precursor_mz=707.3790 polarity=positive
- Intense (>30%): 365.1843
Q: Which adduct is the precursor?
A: [2M+Na]+
Q: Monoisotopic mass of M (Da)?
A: 342.1943
Q: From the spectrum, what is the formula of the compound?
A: C20H26N2O3
Q: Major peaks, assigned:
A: 365.1843 C20H26N2NaO3+
Q: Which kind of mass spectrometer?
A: Bruker timsTOF Pro 2
Q: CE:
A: 20 eV
Q: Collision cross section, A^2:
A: 261.5
